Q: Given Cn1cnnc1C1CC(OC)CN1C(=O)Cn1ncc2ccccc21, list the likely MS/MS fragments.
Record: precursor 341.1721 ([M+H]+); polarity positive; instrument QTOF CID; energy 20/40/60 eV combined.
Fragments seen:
(77.0392, 9) = C6H5+
(84.0562, 7) = C3H6N3+
(103.0548, 15)
(104.0505, 9)
(131.0610, 100) = C8H7N2+
(195.1246, 8) = C9H15N4O+
(214.1094, 10)
(341.1732, 44) = C17H21N6O2+
